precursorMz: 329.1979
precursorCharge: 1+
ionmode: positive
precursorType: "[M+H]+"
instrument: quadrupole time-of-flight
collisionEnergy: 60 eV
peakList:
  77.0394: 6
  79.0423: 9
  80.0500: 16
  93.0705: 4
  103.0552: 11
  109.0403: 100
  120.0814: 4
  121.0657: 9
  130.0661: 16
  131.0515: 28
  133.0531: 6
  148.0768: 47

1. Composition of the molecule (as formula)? C18H24N4O2
2. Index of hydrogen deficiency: 9
3. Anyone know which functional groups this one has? amide; pyridine; pyrazole
4. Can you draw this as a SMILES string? Cc1c(C(=O)N(C)C2CCOC2c2cccnc2)cnn1C(C)C
